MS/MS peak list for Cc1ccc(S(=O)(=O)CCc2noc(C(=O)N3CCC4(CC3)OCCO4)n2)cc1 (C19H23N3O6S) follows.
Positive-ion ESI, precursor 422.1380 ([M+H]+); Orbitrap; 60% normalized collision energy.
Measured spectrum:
TALL, over 30%: 83.0487 [C5H7O+]
MEDIUM, 5 to 30%: 55.0539 [C4H7+] 79.0208 97.0392 [C4H5N2O+] 138.0709 142.0494 [C6H8NO3+] 164.0866 192.0815
SHORT, up to 5%: 45.0333 [C2H5O+] 55.0176 [C3H3O+] 70.0283 [C3H4NO+] 98.0231 99.0436 [C5H7O2+] 109.0643 [C7H9O+] 119.0601 136.0552 139.0210 [C7H7OS+] 150.0342 155.0157 [C7H7O2S+] 157.0314 [C7H9O2S+]
